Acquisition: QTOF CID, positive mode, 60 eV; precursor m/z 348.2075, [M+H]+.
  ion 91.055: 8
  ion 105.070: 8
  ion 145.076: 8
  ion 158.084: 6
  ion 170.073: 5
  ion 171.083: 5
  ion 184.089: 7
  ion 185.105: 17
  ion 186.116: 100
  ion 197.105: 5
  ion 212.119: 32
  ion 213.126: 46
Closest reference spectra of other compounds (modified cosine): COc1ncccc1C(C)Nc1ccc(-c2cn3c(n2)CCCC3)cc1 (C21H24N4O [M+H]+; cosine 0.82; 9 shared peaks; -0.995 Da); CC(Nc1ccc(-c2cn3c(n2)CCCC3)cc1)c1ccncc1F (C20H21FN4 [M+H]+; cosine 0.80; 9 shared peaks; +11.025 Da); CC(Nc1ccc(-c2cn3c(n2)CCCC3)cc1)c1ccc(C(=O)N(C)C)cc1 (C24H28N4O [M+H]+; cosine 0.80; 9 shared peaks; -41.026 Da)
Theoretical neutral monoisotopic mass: 347.1998
Which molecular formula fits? C22H25N3O
Label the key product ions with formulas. 212.119 C13H14N3+, 186.116 C12H14N2+, 184.089 C11H10N3+, 105.070 C8H9+, 91.055 C7H7+
Do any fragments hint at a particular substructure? 91.055 = benzyl/tropylium
Any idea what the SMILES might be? COCc1ccc(CNc2cccc(-c3cn4c(n3)CCCC4)c2)cc1
